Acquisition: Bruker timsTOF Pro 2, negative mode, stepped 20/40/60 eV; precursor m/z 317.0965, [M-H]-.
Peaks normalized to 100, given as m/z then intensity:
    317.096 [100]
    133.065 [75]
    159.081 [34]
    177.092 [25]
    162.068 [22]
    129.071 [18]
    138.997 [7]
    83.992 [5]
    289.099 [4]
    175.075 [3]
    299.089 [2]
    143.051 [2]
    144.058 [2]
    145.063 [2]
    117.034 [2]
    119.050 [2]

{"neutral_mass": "318.1038", "precursor_ion": "C16H17N2O3S-", "fragments": "177.092 C11H13O2-, 162.068 C10H10O2-, 159.081 C11H11O-, 133.065 C9H9O-, 129.071 C10H9-", "formula": "C16H18N2O3S", "groups": "amide; alcohol; methoxy; benzene ring; thiazole", "smiles": "OC1CC(C(=O)NCc2nccs2)(c2ccc(OC)cc2)C1"}
